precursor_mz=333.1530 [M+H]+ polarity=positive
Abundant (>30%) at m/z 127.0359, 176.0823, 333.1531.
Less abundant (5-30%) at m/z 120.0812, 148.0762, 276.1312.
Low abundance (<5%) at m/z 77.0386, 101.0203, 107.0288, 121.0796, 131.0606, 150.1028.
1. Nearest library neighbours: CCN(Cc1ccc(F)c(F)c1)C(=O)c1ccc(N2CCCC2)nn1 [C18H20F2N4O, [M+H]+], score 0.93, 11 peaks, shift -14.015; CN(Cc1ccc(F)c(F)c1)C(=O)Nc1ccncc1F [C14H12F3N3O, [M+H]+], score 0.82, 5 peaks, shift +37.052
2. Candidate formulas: C10H25ClN4O6 (-1.6 ppm), C17H18F2N4O (+2.6 ppm), C13H23F3O6 (+3.2 ppm), C12H27ClFN2O3P (+7.6 ppm), C8H22ClFN8O3 (-9.1 ppm); 50 CHNOPSFCl formulas within 10 ppm
3. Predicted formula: C17H18F2N4O
4. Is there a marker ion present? 77.0386 = phenyl
5. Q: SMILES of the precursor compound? CN(Cc1ccc(F)c(F)c1)C(=O)c1ccc(N2CCCC2)nn1
6. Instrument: Bruker timsTOF Pro 2
7. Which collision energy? stepped 20/40/60 eV
8. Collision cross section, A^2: 180.9
